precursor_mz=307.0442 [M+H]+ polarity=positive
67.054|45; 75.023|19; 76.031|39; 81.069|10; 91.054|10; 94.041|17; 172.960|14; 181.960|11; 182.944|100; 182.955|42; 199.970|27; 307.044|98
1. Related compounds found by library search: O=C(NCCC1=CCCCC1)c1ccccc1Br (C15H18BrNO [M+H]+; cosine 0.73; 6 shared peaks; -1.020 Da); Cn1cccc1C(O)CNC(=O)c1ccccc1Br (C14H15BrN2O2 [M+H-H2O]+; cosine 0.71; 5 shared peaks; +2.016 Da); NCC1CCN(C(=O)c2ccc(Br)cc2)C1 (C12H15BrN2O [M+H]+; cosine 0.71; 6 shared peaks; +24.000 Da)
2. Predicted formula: C14H15BrN2O
3. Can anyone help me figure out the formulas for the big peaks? 182.944 C7H4BrO+, 76.031 C6H4+, 67.054 C5H7+
4. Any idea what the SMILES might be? O=C(NN=C1CC2CCC1C2)c1ccccc1Br
5. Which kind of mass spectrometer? Orbitrap ID-X, MSn scans merged into one pseudo-MS2
6. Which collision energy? NCE 20/40/45/60 merged
